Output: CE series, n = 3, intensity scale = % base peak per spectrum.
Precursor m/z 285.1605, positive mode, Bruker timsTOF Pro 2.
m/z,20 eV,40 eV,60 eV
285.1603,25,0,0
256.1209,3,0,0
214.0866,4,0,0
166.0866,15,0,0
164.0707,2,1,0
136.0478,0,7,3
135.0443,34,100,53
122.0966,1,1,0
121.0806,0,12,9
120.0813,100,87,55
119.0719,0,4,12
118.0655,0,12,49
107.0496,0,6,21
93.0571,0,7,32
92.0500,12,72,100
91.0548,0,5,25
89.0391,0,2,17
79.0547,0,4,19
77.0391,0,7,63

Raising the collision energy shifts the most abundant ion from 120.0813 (C8H10N+) to 92.0500 (C6H6N+).
Adduct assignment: [M+H]+
Top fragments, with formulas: 166.0866 C9H12NO2+, 135.0443 C8H7O2+, 120.0813 C8H10N+, 118.0655 C8H8N+, 107.0496 C7H7O+, 92.0500 C6H6N+, 91.0548 C7H7+, 89.0391 C7H5+
Which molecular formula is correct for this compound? C17H20N2O2
Tentative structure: CCC(c1ccncc1)N(C)Cc1cccc(C(=O)O)c1
